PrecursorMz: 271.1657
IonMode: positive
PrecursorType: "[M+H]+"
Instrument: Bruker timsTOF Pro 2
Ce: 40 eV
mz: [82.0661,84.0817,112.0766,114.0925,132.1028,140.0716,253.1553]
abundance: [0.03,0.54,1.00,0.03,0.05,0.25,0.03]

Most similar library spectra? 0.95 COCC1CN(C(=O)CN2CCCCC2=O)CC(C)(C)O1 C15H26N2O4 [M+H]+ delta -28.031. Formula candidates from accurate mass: C13H22N2O4 (+1.7 ppm), C8H23ClN6O2 (+4.9 ppm), C13H23ClN4 (-10.0 ppm); 13 CHNOPSFCl formulas within 10 ppm. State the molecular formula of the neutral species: C13H22N2O4. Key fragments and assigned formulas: 253.1553 C13H21N2O3+, 140.0716 C7H10NO2+, 132.1028 C6H14NO2+, 112.0766 C6H10NO+, 84.0817 C5H10N+. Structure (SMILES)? COC1CC(CO)N(C(=O)CN2CCCCC2=O)C1.
